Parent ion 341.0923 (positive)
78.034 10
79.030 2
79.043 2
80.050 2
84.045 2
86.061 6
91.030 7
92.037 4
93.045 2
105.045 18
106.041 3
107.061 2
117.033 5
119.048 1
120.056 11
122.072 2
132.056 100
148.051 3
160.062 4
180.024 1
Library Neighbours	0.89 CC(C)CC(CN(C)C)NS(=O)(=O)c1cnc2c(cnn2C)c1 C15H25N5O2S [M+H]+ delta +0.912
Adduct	[M+H]+
Neutral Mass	340.0841
Formula	C13H16N4O5S
Fragments	132.056 C7H6N3+, 120.056 C6H6N3+, 78.034 C5H4N+
Smiles	Cn1ncc2cc(S(=O)(=O)N3CCOCC3CC(=O)O)cnc21
Name	2-[4-({1-methyl-1H-pyrazolo[3,4-b]pyridin-5-yl}sulfonyl)morpholin-3-yl]acetic acid
Instrument	Bruker timsTOF Pro 2
Collision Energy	60 eV
Ccs	172.4
